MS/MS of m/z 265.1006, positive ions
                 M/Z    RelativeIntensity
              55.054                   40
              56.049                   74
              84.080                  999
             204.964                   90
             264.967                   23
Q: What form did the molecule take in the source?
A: [M+H]+
Q: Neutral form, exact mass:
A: 264.0932
Q: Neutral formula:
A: C13H16N2O2S
Q: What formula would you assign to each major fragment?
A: 84.080 C5H10N+, 56.049 C3H6N+, 55.054 C4H7+
Q: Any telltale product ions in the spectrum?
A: 84.080 = tetrahydropyridinium (piperidine type)
Q: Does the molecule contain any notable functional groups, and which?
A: methoxy, secondary amine, benzene ring, piperidine, thiazole
Q: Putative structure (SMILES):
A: COc1ccc2nc(OC3CCNCC3)sc2c1
Q: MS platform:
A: Orbitrap ID-X
Q: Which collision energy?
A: NCE 15%
